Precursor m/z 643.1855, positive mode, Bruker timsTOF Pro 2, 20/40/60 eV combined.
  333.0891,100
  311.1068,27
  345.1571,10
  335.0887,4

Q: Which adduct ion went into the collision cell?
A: [2M+Na]+
Q: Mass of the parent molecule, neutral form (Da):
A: 310.0987
Q: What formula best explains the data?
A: C14H18N2O4S
Q: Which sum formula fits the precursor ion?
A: C28H36N4NaO8S2+
